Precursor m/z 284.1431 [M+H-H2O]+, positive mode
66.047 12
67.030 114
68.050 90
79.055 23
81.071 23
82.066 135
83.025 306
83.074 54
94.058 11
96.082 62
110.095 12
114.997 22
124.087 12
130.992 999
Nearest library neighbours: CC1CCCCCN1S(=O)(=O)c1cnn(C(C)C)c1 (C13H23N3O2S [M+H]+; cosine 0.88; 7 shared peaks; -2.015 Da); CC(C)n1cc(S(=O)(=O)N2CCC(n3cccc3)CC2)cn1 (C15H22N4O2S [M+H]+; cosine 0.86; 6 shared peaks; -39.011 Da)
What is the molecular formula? C13H23N3O3S
Structural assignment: CC(C)n1cc(S(=O)(=O)N2CCCC(C)(O)CC2)cn1
Instrument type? Bruker timsTOF Pro 2
Which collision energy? 60 eV
CCS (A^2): 162.2
